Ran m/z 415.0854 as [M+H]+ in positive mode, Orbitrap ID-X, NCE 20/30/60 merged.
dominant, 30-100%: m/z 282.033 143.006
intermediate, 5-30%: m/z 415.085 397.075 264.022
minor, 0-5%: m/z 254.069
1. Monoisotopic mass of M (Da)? 414.0783
2. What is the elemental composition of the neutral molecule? C21H16ClFN2O4
3. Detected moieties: amide; benzene ring; pyridine; aryl fluoride; aryl chloride
4. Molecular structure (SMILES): O=C(Nc1ccc2c(c1)OCCO2)c1cccn(Cc2c(F)cccc2Cl)c1=O
